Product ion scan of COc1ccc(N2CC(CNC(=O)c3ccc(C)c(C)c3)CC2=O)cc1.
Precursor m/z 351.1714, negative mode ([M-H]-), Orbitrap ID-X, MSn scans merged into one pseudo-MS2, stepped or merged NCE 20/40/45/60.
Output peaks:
+++ above 30% of base peak: m/z 351.1713 [C21H23N2O3-], 41.9982 [CNO-], 148.0761 [C9H10NO-]
++ 5-30%: m/z 120.0447 [C7H6NO-]
